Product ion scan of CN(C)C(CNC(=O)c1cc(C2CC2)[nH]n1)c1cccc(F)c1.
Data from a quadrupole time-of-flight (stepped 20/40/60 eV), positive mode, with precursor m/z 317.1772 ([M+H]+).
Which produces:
77.039 20
135.056 100
272.119 59
317.177 7
CCS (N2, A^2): 179.8
